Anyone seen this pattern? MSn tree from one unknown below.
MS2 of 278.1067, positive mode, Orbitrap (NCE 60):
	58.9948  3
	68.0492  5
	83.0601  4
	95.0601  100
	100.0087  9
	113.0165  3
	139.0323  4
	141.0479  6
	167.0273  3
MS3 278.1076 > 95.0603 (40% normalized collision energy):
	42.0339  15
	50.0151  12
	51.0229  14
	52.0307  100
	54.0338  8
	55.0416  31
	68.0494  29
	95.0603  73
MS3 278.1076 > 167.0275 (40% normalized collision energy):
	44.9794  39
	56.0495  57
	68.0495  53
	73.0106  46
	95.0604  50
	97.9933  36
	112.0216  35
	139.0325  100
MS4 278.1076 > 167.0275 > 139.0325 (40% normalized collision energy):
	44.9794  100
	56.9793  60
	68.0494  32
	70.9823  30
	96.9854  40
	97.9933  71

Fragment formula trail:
C12H16N5OS+ -(C7H9N3OS)-> C5H7N2+
C12H16N5OS+ -(C5H9N3)-> C7H7N2OS+ -(CO)-> C6H7N2S+
ADDUCT	[M+H]+
FORMULA	C12H15N5OS
SMILES	Cn1nccc1CNC(=O)c1cnc(NC2CC2)s1
